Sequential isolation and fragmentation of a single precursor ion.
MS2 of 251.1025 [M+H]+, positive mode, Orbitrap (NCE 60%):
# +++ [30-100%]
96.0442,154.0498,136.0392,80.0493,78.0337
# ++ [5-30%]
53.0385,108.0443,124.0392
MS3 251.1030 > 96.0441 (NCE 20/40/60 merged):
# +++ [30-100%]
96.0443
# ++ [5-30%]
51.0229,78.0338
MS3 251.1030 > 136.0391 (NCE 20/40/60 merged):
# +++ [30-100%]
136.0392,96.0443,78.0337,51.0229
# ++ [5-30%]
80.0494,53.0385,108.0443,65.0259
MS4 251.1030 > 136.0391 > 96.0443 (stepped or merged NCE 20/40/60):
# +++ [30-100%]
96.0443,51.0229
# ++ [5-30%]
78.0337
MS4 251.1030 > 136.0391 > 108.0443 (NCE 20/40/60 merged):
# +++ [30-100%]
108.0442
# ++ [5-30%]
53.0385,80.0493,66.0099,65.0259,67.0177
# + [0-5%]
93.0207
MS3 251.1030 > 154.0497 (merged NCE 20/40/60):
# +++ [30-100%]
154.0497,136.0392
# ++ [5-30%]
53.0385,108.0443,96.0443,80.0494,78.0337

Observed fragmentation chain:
C12H15N2O4+ -(C7H9NO3)-> C5H6NO+
C12H15N2O4+ -(C5H9NO2)-> C7H6NO2+ -(C2O)-> C5H6NO+
C12H15N2O4+ -(C5H9NO2)-> C7H6NO2+ -(CO)-> C6H6NO+
{"formula": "C12H14N2O4", "smiles": "COc1ncccc1C(=O)N1CCC(C(=O)O)C1"}
